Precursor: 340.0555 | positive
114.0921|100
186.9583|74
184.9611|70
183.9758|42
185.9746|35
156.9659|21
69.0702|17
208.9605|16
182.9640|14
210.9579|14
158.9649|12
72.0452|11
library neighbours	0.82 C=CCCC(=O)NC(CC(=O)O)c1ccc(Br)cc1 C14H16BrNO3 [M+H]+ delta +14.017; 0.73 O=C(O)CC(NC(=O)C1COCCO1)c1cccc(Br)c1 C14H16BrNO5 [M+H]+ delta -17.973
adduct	[M+H]+
neutral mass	339.0470
formula	C15H18BrNO3
smiles	c1(Br)ccc(C(CC(=O)O)NC(=O)C2CC(C)C2)cc1
instrument	Bruker timsTOF Pro 2
collision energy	40 eV
ccs	173.8
